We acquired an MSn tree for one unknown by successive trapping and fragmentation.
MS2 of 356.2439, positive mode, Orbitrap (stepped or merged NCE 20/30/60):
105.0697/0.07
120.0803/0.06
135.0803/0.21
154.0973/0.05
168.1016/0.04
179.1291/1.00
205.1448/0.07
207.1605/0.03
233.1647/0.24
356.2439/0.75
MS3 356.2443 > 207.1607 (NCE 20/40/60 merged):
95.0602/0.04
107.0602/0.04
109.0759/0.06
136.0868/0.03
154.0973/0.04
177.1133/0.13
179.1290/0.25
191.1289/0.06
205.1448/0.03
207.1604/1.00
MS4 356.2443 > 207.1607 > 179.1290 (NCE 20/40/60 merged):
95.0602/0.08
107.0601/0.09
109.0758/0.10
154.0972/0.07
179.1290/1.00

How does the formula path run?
C20H30N5O+ -(C9H11NO)-> C11H19N4+ -(C2H4)-> C9H15N4+
What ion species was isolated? [M+H]+. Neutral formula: C20H29N5O. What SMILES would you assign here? COc1ccc(CCN2CCN(c3nc(C)cc(N(C)C)n3)CC2)cc1. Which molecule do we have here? 2-{4-[2-(4-methoxyphenyl)ethyl]piperazin-1-yl}-N,N,6-trimethylpyrimidin-4-amine.
